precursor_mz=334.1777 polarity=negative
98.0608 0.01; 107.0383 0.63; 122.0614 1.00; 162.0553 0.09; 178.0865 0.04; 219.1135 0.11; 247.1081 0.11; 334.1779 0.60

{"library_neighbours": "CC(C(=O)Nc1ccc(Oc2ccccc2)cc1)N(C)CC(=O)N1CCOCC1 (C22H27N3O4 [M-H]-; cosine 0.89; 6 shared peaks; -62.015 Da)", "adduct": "[M-H]-", "formula": "C17H25N3O4", "fragments": "247.1081 C13H15N2O3-; 122.0614 C7H8NO-; 107.0383 C6H5NO-", "smiles": "COc1cccc(NC(=O)C(C)N(C)CC(=O)N2CCOCC2)c1", "name": "N-(3-methoxyphenyl)-2-{methyl[2-(morpholin-4-yl)-2-oxoethyl]amino}propanamide", "instrument": "Bruker timsTOF Pro 2", "collision_energy": "stepped 20/40/60 eV", "ccs": "182.5"}
